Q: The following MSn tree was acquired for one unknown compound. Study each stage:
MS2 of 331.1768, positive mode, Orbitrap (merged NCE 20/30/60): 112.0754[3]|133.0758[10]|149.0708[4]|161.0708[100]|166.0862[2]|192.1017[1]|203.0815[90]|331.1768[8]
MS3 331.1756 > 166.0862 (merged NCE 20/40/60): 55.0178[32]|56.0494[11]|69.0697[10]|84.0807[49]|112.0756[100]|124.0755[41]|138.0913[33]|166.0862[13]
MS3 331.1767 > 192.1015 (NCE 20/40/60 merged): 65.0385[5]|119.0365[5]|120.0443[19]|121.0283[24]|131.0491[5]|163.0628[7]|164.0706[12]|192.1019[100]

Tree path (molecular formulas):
C17H23N4O3+ -(C8H11N3O)-> C9H12NO2+
- Identify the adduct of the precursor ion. [M+H]+
- Assigned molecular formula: C17H22N4O3
- In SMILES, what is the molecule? O=C(N)C1CCCN(C(=O)CCn2c(=O)n(C)c3ccccc32)C1
